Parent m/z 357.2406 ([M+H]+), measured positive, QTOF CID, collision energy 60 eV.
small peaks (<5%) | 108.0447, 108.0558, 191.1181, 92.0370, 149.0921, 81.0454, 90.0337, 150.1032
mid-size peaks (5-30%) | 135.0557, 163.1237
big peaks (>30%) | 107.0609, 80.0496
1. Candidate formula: C19H28N6O
2. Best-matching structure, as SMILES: C(C)(C)Cn1ncc(C(=O)NC2CCN(c3cnn(C)c3)C2)c1C1CC1
3. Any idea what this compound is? 5-cyclopropyl-N-[1-(1-methyl-1H-pyrazol-4-yl)pyrrolidin-3-yl]-1-(2-methylpropyl)-1H-pyrazole-4-carboxamide
